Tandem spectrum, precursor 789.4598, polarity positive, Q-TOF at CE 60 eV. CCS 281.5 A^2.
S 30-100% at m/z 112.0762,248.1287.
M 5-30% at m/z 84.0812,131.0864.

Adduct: [2M+H]+
Neutral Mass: 394.2256
Formula: C24H30N2O3
Smiles: COc1cc(CNC2CCCc3ccccc32)ccc1OCC(=O)N1CCCC1
